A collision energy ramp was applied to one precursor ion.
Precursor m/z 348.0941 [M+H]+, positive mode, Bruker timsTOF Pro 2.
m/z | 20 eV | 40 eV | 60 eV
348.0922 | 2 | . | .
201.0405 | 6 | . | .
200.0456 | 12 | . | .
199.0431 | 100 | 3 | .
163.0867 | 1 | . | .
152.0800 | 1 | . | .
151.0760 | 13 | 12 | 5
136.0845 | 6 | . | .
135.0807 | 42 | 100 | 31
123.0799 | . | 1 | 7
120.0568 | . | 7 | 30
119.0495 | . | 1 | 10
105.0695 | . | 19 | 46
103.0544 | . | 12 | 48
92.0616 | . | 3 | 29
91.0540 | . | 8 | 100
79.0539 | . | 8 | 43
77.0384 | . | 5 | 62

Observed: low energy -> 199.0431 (C9H11O3S+) base peak; high energy -> 91.0540 (C7H7+) base peak.
1. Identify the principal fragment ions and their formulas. 199.0431 C9H11O3S+; 135.0807 C9H11O+; 120.0568 C8H8O+; 119.0495 C8H7O+; 105.0695 C8H9+; 103.0544 C8H7+; 92.0616 C7H8+; 91.0540 C7H7+
2. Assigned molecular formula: C14H21NO5S2
3. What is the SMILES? COc1cc(C)c(S(=O)(=O)NCC2(S(C)(=O)=O)CC2)cc1C
4. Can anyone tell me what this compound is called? N-[(1-methanesulfonylcyclopropyl)methyl]-4-methoxy-2,5-dimethylbenzene-1-sulfonamide
